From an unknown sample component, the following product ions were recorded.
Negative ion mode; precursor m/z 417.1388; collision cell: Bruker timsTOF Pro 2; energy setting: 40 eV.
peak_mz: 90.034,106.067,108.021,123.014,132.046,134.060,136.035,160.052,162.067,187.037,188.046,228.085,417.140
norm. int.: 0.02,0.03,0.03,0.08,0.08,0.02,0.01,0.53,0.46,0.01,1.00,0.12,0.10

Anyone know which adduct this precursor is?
[M-H]-
Neutral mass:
418.1463
Fragmentation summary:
228.085 C14H14NS-; 188.046 C9H6N3O2-; 162.067 C8H8N3O-; 160.052 C8H6N3O-; 132.046 C8H6NO-
What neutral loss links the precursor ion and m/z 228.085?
C9H7N3O2
Formula:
C23H22N4O2S
Total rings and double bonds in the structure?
15
Proposed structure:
Cc1ccc(Sc2ccc(NC(=O)Cc3c(C)[nH]c4ccnn4c3=O)cc2)c(C)c1
